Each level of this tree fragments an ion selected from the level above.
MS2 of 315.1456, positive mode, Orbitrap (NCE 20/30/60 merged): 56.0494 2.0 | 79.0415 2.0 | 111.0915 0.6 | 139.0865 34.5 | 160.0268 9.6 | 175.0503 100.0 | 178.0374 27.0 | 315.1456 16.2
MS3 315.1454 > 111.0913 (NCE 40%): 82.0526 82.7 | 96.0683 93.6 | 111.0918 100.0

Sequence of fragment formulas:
C16H19N4O3+ -(C10H8N2O3)-> C6H11N2+
Adduct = [M+H]+
Formula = C16H18N4O3
Smiles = COc1cccn2ncc(C(=O)N3CCN(C4CC4)C(=O)C3)c12
